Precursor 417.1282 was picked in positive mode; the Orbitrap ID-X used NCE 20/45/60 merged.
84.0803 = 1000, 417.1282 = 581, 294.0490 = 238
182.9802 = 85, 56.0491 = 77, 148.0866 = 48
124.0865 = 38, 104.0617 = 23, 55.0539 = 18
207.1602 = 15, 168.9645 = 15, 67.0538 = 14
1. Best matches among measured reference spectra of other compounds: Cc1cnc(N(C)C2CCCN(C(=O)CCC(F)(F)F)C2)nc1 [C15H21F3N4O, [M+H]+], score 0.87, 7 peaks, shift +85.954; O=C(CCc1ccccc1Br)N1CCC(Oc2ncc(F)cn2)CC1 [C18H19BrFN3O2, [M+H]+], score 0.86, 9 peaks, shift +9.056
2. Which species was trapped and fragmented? [M+H]+
3. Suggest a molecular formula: C20H25BrN4O
4. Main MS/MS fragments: 294.0490 C14H17BrNO+; 182.9802 C8H8Br+; 148.0866 C8H10N3+; 124.0865 C6H10N3+; 84.0803 C5H10N+; 56.0491 C3H6N+
5. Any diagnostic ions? 84.0803 = tetrahydropyridinium (piperidine type)
6. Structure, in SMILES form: Cc1cnc(N(C)C2CCCN(C(=O)CCc3ccccc3Br)C2)nc1
